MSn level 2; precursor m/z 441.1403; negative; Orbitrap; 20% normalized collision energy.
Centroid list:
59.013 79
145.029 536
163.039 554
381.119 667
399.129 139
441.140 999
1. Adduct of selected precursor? [M-H]-
2. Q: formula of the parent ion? C20H25O11-
3. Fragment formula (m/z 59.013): C2H3O2-
4. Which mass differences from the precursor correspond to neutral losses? C2H2O (ketene) to 399.129, C2H4O2 (acetic acid) to 381.119
5. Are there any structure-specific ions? 163.039 = coumarate; 59.013 = acetate or sugar cross-ring ion
6. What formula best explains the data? C20H26O11
7. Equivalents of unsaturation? 8
8. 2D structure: CC(=O)OCC(COC(=O)C=Cc1ccc(O)cc1)OC1OC(CO)C(O)C(O)C1O
9. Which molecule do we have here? Regaloside B
10. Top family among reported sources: Liliaceae
